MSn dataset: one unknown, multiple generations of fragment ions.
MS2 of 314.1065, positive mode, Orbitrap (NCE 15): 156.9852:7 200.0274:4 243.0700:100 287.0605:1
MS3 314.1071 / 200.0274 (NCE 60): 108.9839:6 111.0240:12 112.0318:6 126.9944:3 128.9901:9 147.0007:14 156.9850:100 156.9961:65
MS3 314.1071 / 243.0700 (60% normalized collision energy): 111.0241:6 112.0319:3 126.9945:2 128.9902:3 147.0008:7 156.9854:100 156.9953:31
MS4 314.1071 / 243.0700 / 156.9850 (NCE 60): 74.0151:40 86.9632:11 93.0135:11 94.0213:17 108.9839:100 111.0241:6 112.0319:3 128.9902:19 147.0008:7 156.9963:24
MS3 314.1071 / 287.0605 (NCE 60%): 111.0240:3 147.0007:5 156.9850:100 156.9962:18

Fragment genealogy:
C14H18ClFN3O2+, minus C5H10N2O gives C9H8ClFNO+
C14H18ClFN3O2+, minus C3H5NO gives C11H13ClFN2O+, minus C4H10N2 gives C7H3ClFO+
Question: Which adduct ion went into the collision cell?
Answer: [M+H]+
Question: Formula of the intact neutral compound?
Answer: C14H17ClFN3O2
Question: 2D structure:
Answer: CCNC(=O)N1CCN(C(=O)c2cc(Cl)ccc2F)CC1
Question: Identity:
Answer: 4-(5-chloro-2-fluorobenzoyl)-N-ethylpiperazine-1-carboxamide
